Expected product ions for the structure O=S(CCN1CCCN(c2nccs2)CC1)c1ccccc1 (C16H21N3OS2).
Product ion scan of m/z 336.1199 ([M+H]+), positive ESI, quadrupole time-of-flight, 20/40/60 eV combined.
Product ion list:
LARGE: 210.107 [C10H16N3S+]; 336.120 [C16H22N3OS2+] | MEDIUM: 82.066 [C5H8N+]; 83.074 [C5H9N+]; 84.082 [C5H10N+]; 111.002 [C4H3N2S+]; 113.018 [C4H5N2S+]; 127.033 [C5H7N2S+]; 139.033 [C6H7N2S+]; 141.049 [C6H9N2S+]; 153.049 [C7H9N2S+]; 167.065 [C8H11N2S+]; 182.076 [C8H12N3S+]; 196.091 [C9H14N3S+] | SMALL: 101.018 [C3H5N2S+]; 123.027 [C7H7S+]; 151.033 [C7H7N2S+]; 168.063
